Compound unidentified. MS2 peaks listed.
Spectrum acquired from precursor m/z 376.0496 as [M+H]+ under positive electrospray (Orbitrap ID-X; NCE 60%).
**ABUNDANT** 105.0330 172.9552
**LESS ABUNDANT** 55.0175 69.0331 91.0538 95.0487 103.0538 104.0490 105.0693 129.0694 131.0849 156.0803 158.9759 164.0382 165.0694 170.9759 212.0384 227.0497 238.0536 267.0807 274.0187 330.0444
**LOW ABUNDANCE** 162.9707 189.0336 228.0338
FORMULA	C19H15Cl2NO3
SMILES	O=C(O)CCCc1nc(-c2ccc(Cl)c(Cl)c2)c(-c2ccccc2)o1
